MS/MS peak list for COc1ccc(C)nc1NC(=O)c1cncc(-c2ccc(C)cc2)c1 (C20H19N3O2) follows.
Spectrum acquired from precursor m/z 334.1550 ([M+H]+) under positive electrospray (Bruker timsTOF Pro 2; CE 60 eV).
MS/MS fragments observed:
strong (>30%): 167.073 [C12H9N+] 168.081 [C12H10N+] 141.070 115.054 153.058 [C11H7N+]
medium (5-30%): 92.050 [C6H6N+] 166.066 [C12H8N+]
